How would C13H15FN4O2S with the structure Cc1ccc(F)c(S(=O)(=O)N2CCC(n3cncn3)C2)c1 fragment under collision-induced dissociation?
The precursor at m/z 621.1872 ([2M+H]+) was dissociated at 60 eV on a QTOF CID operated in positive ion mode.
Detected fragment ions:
- >30%: 173.0069 [C7H6FO2S+] 311.0975 [C13H16FN4O2S+]
- 5-30%: 109.0440 [C7H6F+] 70.0398 [C2H4N3+]
- <5%: 68.0495 [C4H6N+]
Ion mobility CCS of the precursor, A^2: 234.5
